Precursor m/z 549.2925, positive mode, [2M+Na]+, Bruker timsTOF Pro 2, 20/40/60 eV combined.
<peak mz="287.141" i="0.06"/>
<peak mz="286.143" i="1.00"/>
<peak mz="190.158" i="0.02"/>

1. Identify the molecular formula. C15H21NO3
2. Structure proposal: CC(C)(CO)NC(=O)c1cccc(C2CCOC2)c1
3. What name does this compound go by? N-(1-hydroxy-2-methylpropan-2-yl)-3-(oxolan-3-yl)benzamide
